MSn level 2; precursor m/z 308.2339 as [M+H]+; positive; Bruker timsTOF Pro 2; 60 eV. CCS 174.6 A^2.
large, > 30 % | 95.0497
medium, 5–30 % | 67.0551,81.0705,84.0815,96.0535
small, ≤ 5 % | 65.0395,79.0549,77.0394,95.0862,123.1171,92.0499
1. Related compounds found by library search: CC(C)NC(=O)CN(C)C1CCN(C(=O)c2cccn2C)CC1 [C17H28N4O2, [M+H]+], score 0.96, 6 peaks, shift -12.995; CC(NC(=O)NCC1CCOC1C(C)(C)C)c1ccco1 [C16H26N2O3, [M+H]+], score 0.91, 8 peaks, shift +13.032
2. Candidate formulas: C10H29N9S (-0.1 ppm), C17H29N3O2 (+2.1 ppm), C16H34ClNO2 (-3.9 ppm); 9 CHNOPSFCl formulas within 10 ppm
3. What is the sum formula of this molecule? C17H29N3O2
4. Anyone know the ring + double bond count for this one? 5
5. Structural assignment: CC(c1ccco1)N(C)C(=O)NC1CC(C)(C)NC(C)(C)C1
